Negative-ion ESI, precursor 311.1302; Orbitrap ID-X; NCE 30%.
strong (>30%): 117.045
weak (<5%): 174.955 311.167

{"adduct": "[M-H]-", "formula": "C20H16N4", "groups": "aniline nitrogen, guanidine, benzene ring", "smiles": "c1ccc(N2N=C3N(c4ccccc4)C2N3c2ccccc2)cc1"}
